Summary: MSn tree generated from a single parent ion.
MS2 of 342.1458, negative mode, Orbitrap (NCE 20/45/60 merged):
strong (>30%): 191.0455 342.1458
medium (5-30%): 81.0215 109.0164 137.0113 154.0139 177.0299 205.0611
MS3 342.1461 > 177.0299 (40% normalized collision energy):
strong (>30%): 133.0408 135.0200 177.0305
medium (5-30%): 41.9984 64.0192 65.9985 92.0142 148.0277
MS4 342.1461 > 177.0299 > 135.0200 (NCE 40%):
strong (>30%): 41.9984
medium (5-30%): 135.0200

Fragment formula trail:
C18H20N3O4- -(C10H15NO)-> C8H5N2O3- -(C2H2O)-> C6H3N2O2-
Question: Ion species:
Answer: [M-H]-
Question: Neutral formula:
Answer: C18H21N3O4
Question: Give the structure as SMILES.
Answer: N1(c2cccc(OC)c2)CCN(C(=O)c2c[nH]c(=O)cc2OC)CC1
